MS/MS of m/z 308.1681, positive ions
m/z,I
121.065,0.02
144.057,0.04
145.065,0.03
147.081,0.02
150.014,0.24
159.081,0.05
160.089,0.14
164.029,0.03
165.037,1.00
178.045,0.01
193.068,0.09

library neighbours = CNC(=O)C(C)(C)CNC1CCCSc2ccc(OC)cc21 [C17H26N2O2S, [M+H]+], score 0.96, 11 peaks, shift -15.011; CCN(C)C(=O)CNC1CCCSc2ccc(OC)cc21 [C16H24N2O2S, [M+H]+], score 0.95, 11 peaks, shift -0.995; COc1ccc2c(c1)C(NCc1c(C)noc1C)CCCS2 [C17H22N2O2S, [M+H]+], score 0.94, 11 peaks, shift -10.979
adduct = [M+H]+
candidate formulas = C17H25NO2S (+0.7 ppm), C14H26FNO3S (-3.0 ppm), C10H22FN7OS (+5.7 ppm); 18 CHNOPSFCl formulas within 10 ppm
formula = C17H25NO2S
precursor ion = C17H26NO2S+
fragments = 193.068 C11H13OS+, 165.037 C9H9OS+, 160.089 C11H12O+, 159.081 C11H11O+, 150.014 C8H6OS+, 144.057 C10H8O+
smiles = C1CSc2ccc(OC)cc2C(NCC2(CCO)CC2)C1
instrument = Bruker timsTOF Pro 2
collision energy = 40 eV
ccs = 172.9
